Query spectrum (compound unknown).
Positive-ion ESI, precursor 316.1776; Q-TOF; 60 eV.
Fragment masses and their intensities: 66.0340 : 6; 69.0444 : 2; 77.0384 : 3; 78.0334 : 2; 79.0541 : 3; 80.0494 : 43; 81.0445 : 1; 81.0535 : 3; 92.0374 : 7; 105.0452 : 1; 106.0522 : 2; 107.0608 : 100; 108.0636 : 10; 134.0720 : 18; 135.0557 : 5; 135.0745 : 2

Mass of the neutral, [M+H]+ basis: 316.1776 - 1.0073 = 315.1703 Da
Candidate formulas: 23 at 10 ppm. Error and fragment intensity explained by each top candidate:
C13H22FN5O3 -1.1 ppm, 99%
C16H21N5O2 +2.5 ppm, 99%
C14H26N3O3P -2.7 ppm, 99%
C13H25N5O2S -8.2 ppm, 99%
C11H19F2N9 -9.0 ppm, 99%
Product-ion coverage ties C16H21N5O2 with C11H19F2N9; formula assigned as C16H21N5O2 (+2.5 ppm, RDBE 9).
Explained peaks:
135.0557 C7H7N2O+, loss of C9H15N3O
134.0720 C7H8N3+, loss of C9H14N2O2
107.0608 C6H7N2+, loss of C10H15N3O2
92.0374 C5H4N2+, loss of C11H18N3O2
80.0494 C5H6N+, loss of C11H16N4O2
77.0384 C6H5+, loss of C10H17N5O2
66.0340 C4H4N+, loss of C12H18N4O2
Fragment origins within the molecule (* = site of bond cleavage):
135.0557 *C(=O)c1ccc(NC)cn1
107.0608 *c1ccc(NC)cn1
92.0374 *Nc1ccc(*)nc1
80.0494 *c1ccc(*)nc1
The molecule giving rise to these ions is CNc1ccc(C(=O)NC2CC(Cn3ccnc3)CC2O)nc1 (C16H21N5O2).
